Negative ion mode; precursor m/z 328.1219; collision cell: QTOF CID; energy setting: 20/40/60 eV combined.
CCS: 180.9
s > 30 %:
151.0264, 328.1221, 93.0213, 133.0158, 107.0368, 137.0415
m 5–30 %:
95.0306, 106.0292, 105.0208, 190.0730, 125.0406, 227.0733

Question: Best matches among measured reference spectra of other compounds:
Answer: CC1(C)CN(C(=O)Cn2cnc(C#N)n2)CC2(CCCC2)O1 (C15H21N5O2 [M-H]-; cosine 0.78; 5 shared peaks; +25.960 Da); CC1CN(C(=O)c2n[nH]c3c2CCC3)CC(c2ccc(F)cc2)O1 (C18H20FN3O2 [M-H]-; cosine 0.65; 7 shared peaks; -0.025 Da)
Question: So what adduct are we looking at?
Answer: [M-H]-
Question: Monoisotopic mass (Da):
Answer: 329.1288
Question: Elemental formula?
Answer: C16H16FN5O2
Question: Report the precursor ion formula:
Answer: C16H15FN5O2-
Question: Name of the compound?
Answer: 1-{2-[2-(4-fluorophenyl)-6-methylmorpholin-4-yl]-2-oxoethyl}-1H-1,2,4-triazole-3-carbonitrile
Question: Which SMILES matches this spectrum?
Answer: CC1CN(C(=O)Cn2cnc(C#N)n2)CC(c2ccc(F)cc2)O1
